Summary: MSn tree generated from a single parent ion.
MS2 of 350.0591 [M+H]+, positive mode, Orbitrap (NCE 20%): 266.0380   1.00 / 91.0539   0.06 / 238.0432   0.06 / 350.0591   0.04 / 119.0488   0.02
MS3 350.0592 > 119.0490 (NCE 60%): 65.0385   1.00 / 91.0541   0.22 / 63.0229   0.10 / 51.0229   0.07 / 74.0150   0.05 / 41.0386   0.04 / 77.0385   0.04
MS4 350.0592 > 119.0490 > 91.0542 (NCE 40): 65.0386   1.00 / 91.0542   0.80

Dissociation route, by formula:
C17H14ClFNO4+ -(C9H7ClFNO3)-> C8H7O+ -(CO)-> C7H7+
FORMULA	C17H13ClFNO4
CLASS	Benzene and substituted derivatives / 2-phenoxypropionic acid esters
SMILES	n1cc(Cl)cc(F)c1Oc1ccc(OC(C)C(=O)OCC#C)cc1
NAME	Clodinafop-Propargyl
